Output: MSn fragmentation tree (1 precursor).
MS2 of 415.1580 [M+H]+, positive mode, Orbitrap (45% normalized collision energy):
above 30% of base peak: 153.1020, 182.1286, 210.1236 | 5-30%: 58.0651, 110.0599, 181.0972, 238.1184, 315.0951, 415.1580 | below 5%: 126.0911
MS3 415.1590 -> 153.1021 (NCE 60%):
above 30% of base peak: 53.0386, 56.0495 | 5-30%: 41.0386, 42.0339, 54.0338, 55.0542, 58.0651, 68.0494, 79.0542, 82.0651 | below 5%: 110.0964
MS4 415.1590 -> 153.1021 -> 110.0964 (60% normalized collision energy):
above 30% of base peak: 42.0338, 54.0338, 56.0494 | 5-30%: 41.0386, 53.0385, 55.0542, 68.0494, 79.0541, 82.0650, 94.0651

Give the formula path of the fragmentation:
C18H22F3N4O4+ -(C10H9F3N2O3)-> C8H13N2O+ -(CHNO)-> C7H12N+
FORMULA	C18H21F3N4O4
SMILES	CCN1CCC2(CC1)NC(=O)N(CC(=O)Nc1ccc(OC(F)(F)F)cc1)C2=O
